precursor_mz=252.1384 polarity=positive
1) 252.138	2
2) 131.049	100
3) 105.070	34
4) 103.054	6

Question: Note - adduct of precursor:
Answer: [M+H]+
Question: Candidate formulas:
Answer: C17H17NO (+0.4 ppm), C9H19ClFN5 (-0.7 ppm), C7H15F2N7O (+2.0 ppm), C9H21N3O3S (+3.0 ppm), C14H18FNO2 (-4.1 ppm)
Question: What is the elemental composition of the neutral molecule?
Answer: C17H17NO
Question: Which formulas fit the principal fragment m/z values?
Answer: 131.049 C9H7O+, 105.070 C8H9+, 103.054 C8H7+
Question: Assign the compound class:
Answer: Phenylpropanoids and polyketides > Cinnamic acids and derivatives > Cinnamic acid amides
Question: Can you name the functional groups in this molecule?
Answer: amide; benzene ring
Question: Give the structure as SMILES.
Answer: c1ccccc1CCNC(=O)C=Cc1ccccc1
Question: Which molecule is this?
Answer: N-Phenethylcinnamamide
Question: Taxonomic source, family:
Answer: Asteraceae
Question: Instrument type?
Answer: Orbitrap ID-X
Question: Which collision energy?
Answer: NCE 30%
